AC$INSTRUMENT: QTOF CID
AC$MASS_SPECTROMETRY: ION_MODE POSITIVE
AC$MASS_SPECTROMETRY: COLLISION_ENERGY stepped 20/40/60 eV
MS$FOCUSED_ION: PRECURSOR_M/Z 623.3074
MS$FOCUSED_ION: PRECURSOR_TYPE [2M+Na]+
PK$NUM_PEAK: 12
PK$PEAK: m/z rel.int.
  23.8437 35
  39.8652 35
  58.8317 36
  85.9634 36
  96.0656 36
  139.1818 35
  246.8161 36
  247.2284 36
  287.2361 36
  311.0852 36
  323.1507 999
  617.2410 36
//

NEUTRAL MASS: 300.1586
FORMULA: C16H20N4O2
FRAGMENTS: 96.0656 C3H9N2Na+
SMILES: CN(Cc1ccn(C)n1)C(=O)C1NCCOc2ccccc21
NAME: N-methyl-N-[(1-methyl-1H-pyrazol-3-yl)methyl]-2,3,4,5-tetrahydro-1,4-benzoxazepine-5-carboxamide
